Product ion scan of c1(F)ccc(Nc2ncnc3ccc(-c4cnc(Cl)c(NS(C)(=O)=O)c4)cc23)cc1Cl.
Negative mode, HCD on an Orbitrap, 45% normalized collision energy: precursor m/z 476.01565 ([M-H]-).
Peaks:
strong (>30%): 397.02898 342.05364 [C19H9ClN5-] 361.05222
medium (5-30%): 398.03699 [C19H11Cl2FN5-] 360.04431 82.99599 362.05975 [C19H10ClFN5-] 306.07767 476.01376 [C20H13Cl2FN5O2S-] 322.04086 378.03009 [C19H10Cl2N5-] 237.04884 305.06912 333.03421 340.03735 392.06998 341.04627
weak (<5%): 334.04144 410.03751 153.04596
